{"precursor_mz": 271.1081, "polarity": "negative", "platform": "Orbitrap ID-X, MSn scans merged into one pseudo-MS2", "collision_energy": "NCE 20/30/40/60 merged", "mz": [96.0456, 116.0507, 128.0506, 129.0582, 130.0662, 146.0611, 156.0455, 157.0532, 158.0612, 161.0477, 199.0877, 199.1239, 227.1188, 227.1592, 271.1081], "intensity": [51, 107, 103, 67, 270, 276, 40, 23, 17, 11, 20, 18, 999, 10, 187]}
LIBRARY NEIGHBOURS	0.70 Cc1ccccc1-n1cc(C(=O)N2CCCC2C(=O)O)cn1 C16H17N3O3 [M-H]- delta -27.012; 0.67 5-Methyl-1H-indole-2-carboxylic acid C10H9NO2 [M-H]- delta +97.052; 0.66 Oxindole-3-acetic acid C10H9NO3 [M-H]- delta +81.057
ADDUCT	[M-H]-
CANDIDATE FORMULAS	C9H17N6O2P (+1.2 ppm), C10H16F4N2O2 (+2.2 ppm), C15H16N2O3 (-2.6 ppm), C15H19ClF2 (+3.8 ppm); 12 CHNOPSFCl formulas within 5 ppm
FORMULA	C15H16N2O3
SMILES	O=C(O)c1cn(CC(=O)N2CCCC2)c2ccccc12
